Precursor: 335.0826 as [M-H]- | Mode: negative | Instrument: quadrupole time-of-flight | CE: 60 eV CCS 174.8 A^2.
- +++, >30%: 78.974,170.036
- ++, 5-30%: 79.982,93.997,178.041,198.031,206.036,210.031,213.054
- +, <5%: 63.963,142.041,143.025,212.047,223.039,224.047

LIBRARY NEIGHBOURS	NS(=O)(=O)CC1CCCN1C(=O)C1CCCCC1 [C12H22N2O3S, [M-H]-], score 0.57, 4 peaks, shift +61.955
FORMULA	C14H16N4O4S
PRECURSOR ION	C14H15N4O4S-
FRAGMENTS	224.047 C12H6N3O2-, 210.031 C11H4N3O2-, 206.036 C12H4N3O-, 178.041 C11H4N3-, 93.997 CH4NO2S-, 79.982 H2NO2S-, 78.974 HNO2S-
SMILES	N#Cc1cnc2c(OC)cc(OC)cc2c1NCCS(N)(=O)=O
NAME	2-[(3-cyano-6,8-dimethoxyquinolin-4-yl)amino]ethane-1-sulfonamide
